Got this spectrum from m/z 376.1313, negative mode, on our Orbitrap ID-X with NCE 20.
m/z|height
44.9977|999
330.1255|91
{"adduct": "[M+HCOO]-", "formula": "C17H18FN3O3", "fragments": "330.1255 C17H17FN3O3-", "groups": "amide, benzene ring, piperazine, aryl fluoride", "smiles": "CC(=O)N1CCN(C(=O)Cc2cc(-c3ccc(F)cc3)on2)CC1"}
